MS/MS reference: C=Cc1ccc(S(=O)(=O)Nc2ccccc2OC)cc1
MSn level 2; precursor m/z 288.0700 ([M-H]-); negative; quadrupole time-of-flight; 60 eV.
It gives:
ProductMz | rel. int.
208.078 | 199
207.070 | 105
180.082 | 60
180.078 | 47
167.016 | 67
119.051 | 548
103.055 | 1000
92.050 | 57
Ion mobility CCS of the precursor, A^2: 165.5
